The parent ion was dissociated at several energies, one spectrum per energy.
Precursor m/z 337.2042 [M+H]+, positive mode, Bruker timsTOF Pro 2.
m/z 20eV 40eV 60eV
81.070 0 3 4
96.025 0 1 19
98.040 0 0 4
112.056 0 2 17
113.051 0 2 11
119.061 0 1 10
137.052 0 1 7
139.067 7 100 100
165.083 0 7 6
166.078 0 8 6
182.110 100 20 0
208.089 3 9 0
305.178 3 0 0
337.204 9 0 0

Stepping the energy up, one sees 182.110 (C9H13FN3+) lose its lead to 139.067 (C7H8FN2+).
FRAGMENTS: 182.110 C9H13FN3+; 139.067 C7H8FN2+; 119.061 C7H7N2+; 113.051 C5H6FN2+; 96.025 C5H3FN+
FORMULA: C17H25FN4O2
SMILES: COC1CCCCC1NC(=O)N1CCN(c2ncccc2F)CC1
